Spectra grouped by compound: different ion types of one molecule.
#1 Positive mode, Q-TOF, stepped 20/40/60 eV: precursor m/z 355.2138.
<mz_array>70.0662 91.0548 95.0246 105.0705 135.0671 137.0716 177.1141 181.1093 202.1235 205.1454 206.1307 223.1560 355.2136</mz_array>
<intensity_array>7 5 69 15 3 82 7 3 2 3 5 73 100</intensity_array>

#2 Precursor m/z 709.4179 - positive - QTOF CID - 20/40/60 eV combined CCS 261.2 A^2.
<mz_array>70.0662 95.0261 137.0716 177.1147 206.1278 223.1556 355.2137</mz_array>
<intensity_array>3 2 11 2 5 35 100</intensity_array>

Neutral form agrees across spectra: 354.2065 from 355.2138 as [M+H]+, 354.2053 from 709.4179 as [2M+H]+.
- Write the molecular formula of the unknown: C20H26N4O2
- Note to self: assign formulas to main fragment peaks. from the [2M+H]+ precursor, 355.2137 C20H27N4O2+, 223.1556 C11H19N4O+, 206.1278 C11H16N3O+, 137.0716 C7H9N2O+
- Enter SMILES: C1C(NC(=O)c2cn(C(C)C)cn2)CCN1C(=O)CCc1ccccc1
